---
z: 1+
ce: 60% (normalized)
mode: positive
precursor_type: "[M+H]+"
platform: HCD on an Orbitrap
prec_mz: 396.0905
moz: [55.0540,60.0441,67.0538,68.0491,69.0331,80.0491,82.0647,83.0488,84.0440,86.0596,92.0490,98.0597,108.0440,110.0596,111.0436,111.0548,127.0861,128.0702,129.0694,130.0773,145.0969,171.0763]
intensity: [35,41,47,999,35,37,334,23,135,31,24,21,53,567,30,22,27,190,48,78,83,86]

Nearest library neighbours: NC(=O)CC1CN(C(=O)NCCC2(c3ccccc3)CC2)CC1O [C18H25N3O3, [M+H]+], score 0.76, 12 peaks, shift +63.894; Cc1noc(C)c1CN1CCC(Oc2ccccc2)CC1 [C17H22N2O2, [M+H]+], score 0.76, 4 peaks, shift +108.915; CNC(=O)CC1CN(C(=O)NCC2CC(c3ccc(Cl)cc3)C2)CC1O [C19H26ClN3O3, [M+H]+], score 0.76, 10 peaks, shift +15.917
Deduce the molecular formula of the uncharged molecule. C17H22BrN3O3
State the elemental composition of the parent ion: C17H23BrN3O3+
Which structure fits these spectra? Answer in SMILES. NC(=O)CC1CN(C(=O)NCC2(c3cccc(Br)c3)CC2)CC1O
